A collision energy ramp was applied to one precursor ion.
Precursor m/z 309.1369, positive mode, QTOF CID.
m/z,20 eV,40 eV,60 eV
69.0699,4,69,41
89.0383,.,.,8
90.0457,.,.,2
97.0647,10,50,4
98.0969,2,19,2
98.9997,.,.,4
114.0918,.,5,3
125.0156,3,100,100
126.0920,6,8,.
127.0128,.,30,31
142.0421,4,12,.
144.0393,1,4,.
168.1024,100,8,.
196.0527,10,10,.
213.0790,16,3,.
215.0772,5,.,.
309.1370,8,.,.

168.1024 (C9H14NO2+) rules the low-energy spectrum, and 125.0156 (C7H6Cl+) rules the high-energy one.
1. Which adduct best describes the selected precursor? [M+H]+
2. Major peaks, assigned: 213.0790 C10H14ClN2O+, 196.0527 C10H11ClNO+, 168.1024 C9H14NO2+, 142.0421 C7H9ClN+, 125.0156 C7H6Cl+, 98.0969 C6H12N+, 97.0647 C6H9O+, 69.0699 C5H9+
3. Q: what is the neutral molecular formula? C16H21ClN2O2
4. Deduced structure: O=C(CCNC(=O)C1CCCC1)NCc1ccccc1Cl
